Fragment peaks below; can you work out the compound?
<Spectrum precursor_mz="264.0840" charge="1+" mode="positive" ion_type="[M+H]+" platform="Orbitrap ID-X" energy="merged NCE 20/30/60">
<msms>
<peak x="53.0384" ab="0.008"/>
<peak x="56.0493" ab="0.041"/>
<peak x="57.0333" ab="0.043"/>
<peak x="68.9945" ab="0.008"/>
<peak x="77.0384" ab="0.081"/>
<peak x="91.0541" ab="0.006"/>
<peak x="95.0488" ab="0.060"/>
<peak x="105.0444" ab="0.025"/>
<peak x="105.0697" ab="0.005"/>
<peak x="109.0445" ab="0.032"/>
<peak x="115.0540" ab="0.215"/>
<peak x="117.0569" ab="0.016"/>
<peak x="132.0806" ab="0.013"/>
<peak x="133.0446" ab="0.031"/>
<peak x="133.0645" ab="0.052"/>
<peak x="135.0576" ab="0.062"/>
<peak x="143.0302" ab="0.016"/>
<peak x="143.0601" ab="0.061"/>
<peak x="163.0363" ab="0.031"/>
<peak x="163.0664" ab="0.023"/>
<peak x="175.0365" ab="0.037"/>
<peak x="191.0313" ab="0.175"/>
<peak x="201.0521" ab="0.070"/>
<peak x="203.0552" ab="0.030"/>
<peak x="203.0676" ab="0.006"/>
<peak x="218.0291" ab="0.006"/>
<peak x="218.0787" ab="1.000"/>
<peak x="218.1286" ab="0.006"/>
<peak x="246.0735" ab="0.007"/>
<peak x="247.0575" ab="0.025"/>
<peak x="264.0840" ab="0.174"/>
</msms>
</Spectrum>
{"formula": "C11H12F3NO3", "smiles": "CC(N)(Cc1ccc(OC(F)(F)F)cc1)C(=O)O"}
